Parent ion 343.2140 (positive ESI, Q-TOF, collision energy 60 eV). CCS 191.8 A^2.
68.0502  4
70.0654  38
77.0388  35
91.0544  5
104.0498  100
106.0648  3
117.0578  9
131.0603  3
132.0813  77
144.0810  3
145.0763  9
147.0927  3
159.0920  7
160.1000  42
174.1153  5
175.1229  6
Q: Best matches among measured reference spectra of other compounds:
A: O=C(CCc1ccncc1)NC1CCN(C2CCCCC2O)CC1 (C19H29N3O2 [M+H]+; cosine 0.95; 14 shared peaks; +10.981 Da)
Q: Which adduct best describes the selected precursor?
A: [M+H]+
Q: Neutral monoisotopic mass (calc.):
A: 342.2056
Q: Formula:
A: C19H26N4O2
Q: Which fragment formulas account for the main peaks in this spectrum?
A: 160.1000 C10H12N2+; 159.0920 C10H11N2+; 145.0763 C9H9N2+; 132.0813 C9H10N+; 117.0578 C8H7N+; 104.0498 C7H6N+; 77.0388 C6H5+; 70.0654 C4H8N+
Q: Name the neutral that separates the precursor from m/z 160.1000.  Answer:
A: C9H15N2O2
Q: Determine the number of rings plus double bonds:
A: 9
Q: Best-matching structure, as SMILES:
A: C(=O)(CCN1CCN(c2ccccc2)CC1)NCc1c(C)noc1C
